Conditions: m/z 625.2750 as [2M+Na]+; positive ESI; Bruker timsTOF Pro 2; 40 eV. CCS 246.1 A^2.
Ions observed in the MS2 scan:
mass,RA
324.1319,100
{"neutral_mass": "301.1426", "formula": "C16H19N3O3", "rdbe": "9"}
